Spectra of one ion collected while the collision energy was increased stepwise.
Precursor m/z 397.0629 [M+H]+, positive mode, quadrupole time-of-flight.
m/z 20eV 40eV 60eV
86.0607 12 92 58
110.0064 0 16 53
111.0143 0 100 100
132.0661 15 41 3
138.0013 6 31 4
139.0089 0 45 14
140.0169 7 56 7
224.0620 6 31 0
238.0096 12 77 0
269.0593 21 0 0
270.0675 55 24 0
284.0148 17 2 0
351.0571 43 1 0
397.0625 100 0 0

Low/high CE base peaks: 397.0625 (C17H18ClN2O5S+) / 111.0143 (C5H5NS+).
1. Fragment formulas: 351.0571 C16H16ClN2O3S+; 269.0593 C11H13N2O4S+; 238.0096 C11H9ClNOS+; 140.0169 C6H6NOS+; 138.0013 C6H4NOS+; 132.0661 C5H10NO3+; 111.0143 C5H5NS+; 110.0064 C5H4NS+
2. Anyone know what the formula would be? C17H17ClN2O5S
3. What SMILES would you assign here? O=C(O)C1COCCN1C(=O)Cc1csc(COc2ccc(Cl)cc2)n1
4. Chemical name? 4-(2-{2-[(4-chlorophenoxy)methyl]-1,3-thiazol-4-yl}acetyl)morpholine-3-carboxylic acid
